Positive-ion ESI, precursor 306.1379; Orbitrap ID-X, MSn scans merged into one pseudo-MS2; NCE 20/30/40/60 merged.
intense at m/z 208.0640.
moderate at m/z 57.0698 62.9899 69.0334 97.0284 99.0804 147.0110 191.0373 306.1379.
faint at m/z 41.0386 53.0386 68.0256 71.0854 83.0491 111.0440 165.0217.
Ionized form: [M+H]+. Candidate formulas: C14H19N5OS (-1.3 ppm), C13H23NO5S (+3.0 ppm), C10H22ClF2N3O3 (-3.8 ppm), C15H20N3O2P (+4.3 ppm); 14 CHNOPSFCl formulas within 5 ppm. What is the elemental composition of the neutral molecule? C13H23NO5S. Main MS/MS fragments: 208.0640 C7H14NO4S+; 97.0284 C5H5O2+; 57.0698 C4H9+. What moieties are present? ester; amide; sulfone; methoxy. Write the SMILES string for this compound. COC(=O)C1(CNC(=O)CC(C)(C)C)CC1S(C)(=O)=O. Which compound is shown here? rac-methyl (1R,2R)-1-[(3,3-dimethylbutanamido)methyl]-2-methanesulfonylcyclopropane-1-carboxylate.
